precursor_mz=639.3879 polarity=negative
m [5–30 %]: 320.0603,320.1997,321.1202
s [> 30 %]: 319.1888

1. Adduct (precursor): [2M-H]-
2. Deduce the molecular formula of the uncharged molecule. C15H24N6O2
3. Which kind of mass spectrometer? Bruker timsTOF Pro 2
4. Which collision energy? 40 eV
5. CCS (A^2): 242.2
